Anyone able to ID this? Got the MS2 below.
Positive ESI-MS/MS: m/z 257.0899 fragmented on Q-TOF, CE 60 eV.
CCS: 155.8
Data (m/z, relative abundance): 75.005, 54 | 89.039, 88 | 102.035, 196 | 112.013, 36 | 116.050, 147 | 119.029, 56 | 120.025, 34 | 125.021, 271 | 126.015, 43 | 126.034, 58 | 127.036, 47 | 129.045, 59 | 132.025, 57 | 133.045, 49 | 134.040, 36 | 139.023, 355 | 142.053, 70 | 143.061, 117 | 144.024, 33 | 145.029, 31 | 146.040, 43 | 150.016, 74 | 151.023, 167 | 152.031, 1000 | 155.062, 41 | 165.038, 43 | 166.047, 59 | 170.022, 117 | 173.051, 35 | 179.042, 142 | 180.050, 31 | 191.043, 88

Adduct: [M+H]+
Formula: C12H11F3N2O
Smiles: N#Cc1ccc(N2CCOCC2)cc1C(F)(F)F
Name: 4-(morpholin-4-yl)-2-(trifluoromethyl)benzonitrile
